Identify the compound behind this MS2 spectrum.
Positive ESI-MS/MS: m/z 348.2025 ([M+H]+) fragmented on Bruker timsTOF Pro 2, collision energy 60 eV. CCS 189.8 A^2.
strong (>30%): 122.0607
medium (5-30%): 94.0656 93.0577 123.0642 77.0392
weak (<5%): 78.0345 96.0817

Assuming [M+H]+, what neutral mass results? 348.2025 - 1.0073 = 347.1952 Da.
How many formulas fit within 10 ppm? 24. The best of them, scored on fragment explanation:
C15H27F2N5S -0.9 ppm, 100%
C11H26N9O2P +1.5 ppm, 100%
C17H25N5O3 -1.5 ppm, 100%
C14H26FN5O4 -4.8 ppm, 100%
C15H30N3O4P -6.2 ppm, 100%
Candidate C17H25N5O3 preferred (-1.5 ppm, RDBE 8); candidates such as C15H27F2N5S achieve the same coverage only with more heteroatom kinds.
Fragment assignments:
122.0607 C7H8NO+, loss of C10H18N4O2
94.0656 C6H8N+, loss of C11H18N4O3
93.0577 C6H7N+, loss of C11H19N4O3
77.0392 C6H5+, loss of C11H21N5O3
Fragment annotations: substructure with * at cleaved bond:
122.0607 *C(=O)c1c(C)ccn1C
94.0656 *c1c(C)ccn1C
93.0577 *c1c(C)ccn1C
Final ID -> n1c(C2CC(O)C(CNC(=O)c3c(C)ccn3C)C2)n(C)c(=O)n1C | C17H25N5O3
